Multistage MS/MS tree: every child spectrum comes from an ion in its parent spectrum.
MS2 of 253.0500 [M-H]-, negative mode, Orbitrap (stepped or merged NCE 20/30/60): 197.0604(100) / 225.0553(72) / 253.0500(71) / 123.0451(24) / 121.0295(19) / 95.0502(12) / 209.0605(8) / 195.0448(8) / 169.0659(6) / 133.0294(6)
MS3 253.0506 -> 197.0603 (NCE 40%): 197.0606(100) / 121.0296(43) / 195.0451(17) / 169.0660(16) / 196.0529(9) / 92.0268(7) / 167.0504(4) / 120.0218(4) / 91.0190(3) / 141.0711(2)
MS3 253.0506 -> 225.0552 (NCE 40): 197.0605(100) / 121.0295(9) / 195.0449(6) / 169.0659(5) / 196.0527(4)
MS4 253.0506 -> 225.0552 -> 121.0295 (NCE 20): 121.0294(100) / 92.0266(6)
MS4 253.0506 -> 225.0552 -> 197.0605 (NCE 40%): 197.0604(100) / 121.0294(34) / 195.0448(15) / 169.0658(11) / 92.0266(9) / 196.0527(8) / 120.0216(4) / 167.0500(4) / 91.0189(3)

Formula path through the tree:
C15H9O4- -(C2O2)-> C13H9O2-
C15H9O4- -(CO)-> C14H9O3- -(CO)-> C13H9O2-
- Chemical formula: C15H10O4
- Chemotaxonomic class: Flavonoids / Flavones
- Putative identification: 3,4'-DIHYDROXYFLAVONE
- Which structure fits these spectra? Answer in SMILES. O=c1c(O)c(-c2ccc(O)cc2)oc2ccccc12
